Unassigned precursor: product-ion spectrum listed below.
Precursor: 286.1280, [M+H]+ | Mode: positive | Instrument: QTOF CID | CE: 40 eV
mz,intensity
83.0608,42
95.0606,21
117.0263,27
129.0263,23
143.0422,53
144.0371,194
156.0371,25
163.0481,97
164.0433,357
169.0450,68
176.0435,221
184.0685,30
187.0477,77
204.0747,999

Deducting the [M+H]+ adduct from the precursor gives 286.1280 - 1.0073 = 285.1207 Da.
Even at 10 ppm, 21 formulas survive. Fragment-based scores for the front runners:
C7H20FN7S2 +0.6 ppm, 65%
C9H15F4N5O -1.9 ppm, 24%
C12H14F3N5 +2.1 ppm, 97%
C9H18F3N5S -9.7 ppm, 24%
Of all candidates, C12H14F3N5 explains the product ions best (+2.1 ppm, RDBE 7).
Which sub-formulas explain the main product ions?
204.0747 C8H9F3N3+, loss of C4H6N2
187.0477 C8H6F3N2+, loss of C4H9N3
176.0435 C6H5F3N3+, loss of C6H10N2
164.0433 C5H5F3N3+, loss of C7H10N2
144.0371 C5H4F2N3+, loss of C7H11FN2
Q: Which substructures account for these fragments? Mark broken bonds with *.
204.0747 *CC(C)Nc1nccc(C(F)(F)F)n1
176.0435 *C(*)Nc1nccc(C(F)(F)F)n1
164.0433 *Nc1nccc(C(F)(F)F)n1
Taken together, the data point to Cc1cnn(CC(C)Nc2nccc(C(F)(F)F)n2)c1 (C12H14F3N5).
